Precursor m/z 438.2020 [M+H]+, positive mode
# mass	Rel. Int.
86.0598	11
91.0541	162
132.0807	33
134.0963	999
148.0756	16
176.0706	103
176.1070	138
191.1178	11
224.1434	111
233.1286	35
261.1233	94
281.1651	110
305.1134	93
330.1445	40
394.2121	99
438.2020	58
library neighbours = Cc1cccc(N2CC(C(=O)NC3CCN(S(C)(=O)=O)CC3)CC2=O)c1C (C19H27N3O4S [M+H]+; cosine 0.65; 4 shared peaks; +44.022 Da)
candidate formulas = C16H31N5O7S (+0.7 ppm), C24H27N3O5 (-0.8 ppm), C11H26F3N9O6 (-2.5 ppm); 70 CHNOPSFCl formulas within 5 ppm
formula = C24H27N3O5
fragments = 394.2121 C23H28N3O3+; 176.1070 C11H14NO+; 176.0706 C10H10NO2+; 134.0963 C9H12N+; 91.0541 C7H7+
diagnostic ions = 91.0541 = benzyl/tropylium
rdbe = 13
groups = amide, alcohol, carbamate, benzene ring, pyrrolidine
smiles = O=C(NCC(=O)N1CCc2ccccc2C1)C1CC(O)CN1C(=O)OCc1ccccc1
instrument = Orbitrap ID-X
collision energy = NCE 15%
